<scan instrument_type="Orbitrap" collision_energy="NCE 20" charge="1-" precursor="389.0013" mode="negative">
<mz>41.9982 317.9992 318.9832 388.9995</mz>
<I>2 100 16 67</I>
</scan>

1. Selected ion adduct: [M-H]-
2. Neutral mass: 390.0087
3. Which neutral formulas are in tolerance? C17H9Cl2FN4O2 (-0.2 ppm), C17H8ClF5O3 (+0.9 ppm), C15H16ClO6PS (-2.0 ppm), C11H13ClF2N2O7S (-3.7 ppm); 121 CHNOPSFCl formulas within 5 ppm
4. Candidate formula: C17H9Cl2FN4O2
5. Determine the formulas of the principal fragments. 317.9992 C15H7Cl2FN3-
6. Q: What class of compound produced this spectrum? Benzene and substituted derivatives / Diphenylacetonitriles
7. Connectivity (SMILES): N#CC(c1ccc(F)cc1)c1c(Cl)cc(-n2ncc(=O)[nH]c2=O)cc1Cl
8. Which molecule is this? Letrazuril
